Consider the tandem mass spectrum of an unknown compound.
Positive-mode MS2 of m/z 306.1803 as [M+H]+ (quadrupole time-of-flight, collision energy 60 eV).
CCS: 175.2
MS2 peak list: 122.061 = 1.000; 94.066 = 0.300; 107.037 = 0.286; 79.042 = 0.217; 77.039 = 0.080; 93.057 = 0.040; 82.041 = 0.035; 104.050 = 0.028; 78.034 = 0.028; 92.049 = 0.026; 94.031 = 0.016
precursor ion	C16H24N3O3+
formula	C16H23N3O3
smiles	c1c[nH]c(CC)c1C(=O)NC1CCC(=O)NC1C1CCCO1
name	2-ethyl-N-[(2S,3S)-6-oxo-2-(oxolan-2-yl)piperidin-3-yl]-1H-pyrrole-3-carboxamide
